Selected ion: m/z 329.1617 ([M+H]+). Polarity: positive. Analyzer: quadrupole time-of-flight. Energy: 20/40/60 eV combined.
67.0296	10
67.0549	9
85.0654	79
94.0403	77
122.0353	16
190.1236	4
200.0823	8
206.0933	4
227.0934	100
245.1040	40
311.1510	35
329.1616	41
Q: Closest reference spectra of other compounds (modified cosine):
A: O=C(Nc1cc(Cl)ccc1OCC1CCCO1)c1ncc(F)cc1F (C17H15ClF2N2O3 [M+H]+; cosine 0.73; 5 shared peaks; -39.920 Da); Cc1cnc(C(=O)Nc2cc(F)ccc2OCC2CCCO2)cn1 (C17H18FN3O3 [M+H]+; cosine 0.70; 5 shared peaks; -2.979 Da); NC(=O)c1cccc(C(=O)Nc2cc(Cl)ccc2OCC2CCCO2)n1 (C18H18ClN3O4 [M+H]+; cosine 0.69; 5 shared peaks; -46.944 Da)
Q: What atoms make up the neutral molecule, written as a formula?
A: C17H20N4O3
Q: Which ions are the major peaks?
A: 311.1510 C17H19N4O2+; 245.1040 C12H13N4O2+; 227.0934 C12H11N4O+; 200.0823 C11H10N3O+; 122.0353 C5H4N3O+; 94.0403 C4H4N3+; 85.0654 C5H9O+; 67.0549 C5H7+
Q: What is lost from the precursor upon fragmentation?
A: H2O (water) to 311.1510
Q: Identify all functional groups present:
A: amide, benzene ring
Q: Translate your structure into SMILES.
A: Cc1ccc(NC(=O)c2nccnc2N)c(OCC2CCCO2)c1
Q: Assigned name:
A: 3-amino-N-{4-methyl-2-[(oxolan-2-yl)methoxy]phenyl}pyrazine-2-carboxamide
